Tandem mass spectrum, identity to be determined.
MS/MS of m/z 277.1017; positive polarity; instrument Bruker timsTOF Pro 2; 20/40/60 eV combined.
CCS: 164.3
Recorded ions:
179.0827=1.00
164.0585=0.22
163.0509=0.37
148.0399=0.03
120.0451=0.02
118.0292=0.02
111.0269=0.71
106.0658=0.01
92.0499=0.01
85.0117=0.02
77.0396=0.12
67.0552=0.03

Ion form [M+H]+; neutral M computed as 277.1017 - 1.0073 = 276.0944.
Candidates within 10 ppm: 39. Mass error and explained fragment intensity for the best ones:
C7H16N8S2 +1.8 ppm, 100%
C14H16N2O2S +4.3 ppm, 100%
C6H12F4N6O2 -4.9 ppm, 100%
Fragment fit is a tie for C14H16N2O2S and C7H16N8S2. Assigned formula C14H16N2O2S (+4.3 ppm, RDBE 8).
Fragments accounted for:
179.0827 C9H11N2O2+, loss of C5H6S
164.0585 C8H8N2O2+, loss of C6H9S
163.0509 C8H7N2O2+, loss of C6H10S
148.0399 C8H6NO2+, loss of C6H11NS
111.0269 C6H7S+, loss of C8H10N2O2
77.0396 C6H5+, loss of C8H12N2O2S; phenyl
The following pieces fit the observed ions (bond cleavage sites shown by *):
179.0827 *CNc1cc(C(N)=O)ccc1OC
164.0585 *Nc1cc(C(N)=O)ccc1OC
163.0509 *Nc1cc(C(N)=O)ccc1OC
148.0399 *c1cc(C(N)=O)ccc1OC
Compound: COc1ccc(C(N)=O)cc1NCCc1cccs1; Formula: C14H16N2O2S
